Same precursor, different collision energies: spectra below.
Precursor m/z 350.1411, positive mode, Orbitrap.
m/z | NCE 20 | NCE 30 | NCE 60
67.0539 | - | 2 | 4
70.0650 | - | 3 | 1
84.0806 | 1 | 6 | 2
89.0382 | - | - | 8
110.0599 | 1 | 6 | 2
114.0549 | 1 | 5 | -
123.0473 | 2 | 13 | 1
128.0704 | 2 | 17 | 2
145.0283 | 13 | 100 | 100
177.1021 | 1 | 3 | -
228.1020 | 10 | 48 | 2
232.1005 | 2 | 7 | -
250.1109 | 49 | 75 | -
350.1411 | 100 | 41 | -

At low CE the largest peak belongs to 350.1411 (C18H24NO4S+); by high CE, 145.0283 (C9H5O2+) is largest.
1. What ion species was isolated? [M+H]+
2. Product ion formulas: 228.1020 C14H14NO2+; 145.0283 C9H5O2+; 123.0473 C4H11O2S+
3. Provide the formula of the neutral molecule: C18H23NO4S
4. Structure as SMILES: CC(C)CS(=O)(=O)C1CCCN(C(=O)c2cc3ccccc3o2)C1
